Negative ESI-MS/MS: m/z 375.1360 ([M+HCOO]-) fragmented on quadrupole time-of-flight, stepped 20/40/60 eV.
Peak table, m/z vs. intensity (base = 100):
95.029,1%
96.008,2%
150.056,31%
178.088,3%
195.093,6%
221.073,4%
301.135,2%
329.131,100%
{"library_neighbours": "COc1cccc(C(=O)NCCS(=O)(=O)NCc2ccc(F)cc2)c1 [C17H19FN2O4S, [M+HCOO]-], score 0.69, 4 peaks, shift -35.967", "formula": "C18H19FN2O3", "groups": "amide, imide, benzene ring, aryl fluoride", "smiles": "CC(C(=O)NCc1ccc(F)cc1)N1C(=O)C2CC=CCC2C1=O", "name": "(2S)-2-(1,3-dioxo-2,3,3a,4,7,7a-hexahydro-1H-isoindol-2-yl)-N-[(4-fluorophenyl)methyl]propanamide"}
